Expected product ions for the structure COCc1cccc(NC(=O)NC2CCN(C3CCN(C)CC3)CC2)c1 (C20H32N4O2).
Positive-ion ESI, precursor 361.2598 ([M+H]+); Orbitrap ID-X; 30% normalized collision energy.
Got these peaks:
> 30 %: 98.0963
5–30 %: 198.1965 224.1758 361.2594
≤ 5 %: 70.0650
